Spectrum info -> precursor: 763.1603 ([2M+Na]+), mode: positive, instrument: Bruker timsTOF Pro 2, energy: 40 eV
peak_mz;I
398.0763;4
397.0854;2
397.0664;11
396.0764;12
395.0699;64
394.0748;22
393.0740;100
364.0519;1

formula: C17H20Cl2N2O3
rdbe: 8
